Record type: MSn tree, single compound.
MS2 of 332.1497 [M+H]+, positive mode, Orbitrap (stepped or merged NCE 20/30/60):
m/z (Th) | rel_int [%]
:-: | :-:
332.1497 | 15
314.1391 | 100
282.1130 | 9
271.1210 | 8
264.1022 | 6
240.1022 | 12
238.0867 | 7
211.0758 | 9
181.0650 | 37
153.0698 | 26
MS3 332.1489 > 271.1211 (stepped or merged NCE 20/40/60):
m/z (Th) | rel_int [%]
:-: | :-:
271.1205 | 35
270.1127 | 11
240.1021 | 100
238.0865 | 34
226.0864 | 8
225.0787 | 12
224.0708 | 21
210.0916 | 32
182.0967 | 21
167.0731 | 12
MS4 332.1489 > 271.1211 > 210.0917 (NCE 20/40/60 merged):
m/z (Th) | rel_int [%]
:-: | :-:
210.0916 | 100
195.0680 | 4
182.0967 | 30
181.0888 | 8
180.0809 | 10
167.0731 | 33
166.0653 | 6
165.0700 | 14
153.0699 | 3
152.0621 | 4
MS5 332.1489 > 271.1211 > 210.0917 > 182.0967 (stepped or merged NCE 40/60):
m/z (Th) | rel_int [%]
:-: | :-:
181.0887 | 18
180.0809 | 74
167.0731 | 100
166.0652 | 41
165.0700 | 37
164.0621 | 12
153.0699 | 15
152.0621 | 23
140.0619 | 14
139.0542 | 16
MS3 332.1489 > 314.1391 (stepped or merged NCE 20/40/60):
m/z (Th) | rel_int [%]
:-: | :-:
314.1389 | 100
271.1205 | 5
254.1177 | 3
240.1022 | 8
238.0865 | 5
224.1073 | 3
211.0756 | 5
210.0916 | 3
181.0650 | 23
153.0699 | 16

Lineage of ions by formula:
C18H22NO5+ -(C2H5O2)-> C16H17NO3+ -(C2H5O2)-> C14H12NO+ -(CO)-> C13H12N+
C18H22NO5+ -(H2O)-> C18H20NO4+
1. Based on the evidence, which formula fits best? C18H21NO5
2. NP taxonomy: Alkaloids > Tyrosine alkaloids
3. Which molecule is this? Tazettine
4. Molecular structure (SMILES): COC1C=CC23c4cc5c(cc4COC2(O)CN(C)C3C1)OCO5
